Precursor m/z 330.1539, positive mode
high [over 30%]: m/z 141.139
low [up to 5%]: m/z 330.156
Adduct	[M+H]+
Candidate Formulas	C14H18F3N5O (+0.8 ppm), C12H23F3N3O2P (-4.2 ppm), C17H17F2N5 (+4.3 ppm); 21 CHNOPSFCl formulas within 5 ppm
Formula	C14H18F3N5O
Fragments	141.139 C8H17N2+
Groups	tertiary amine, urea, piperazine, pyrimidine, trifluoromethyl
Smiles	O=C(Nc1cc(C(F)(F)F)ncn1)N1CCN(C2CCC2)CC1
Instrument	Orbitrap ID-X
Collision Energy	15% (normalized)
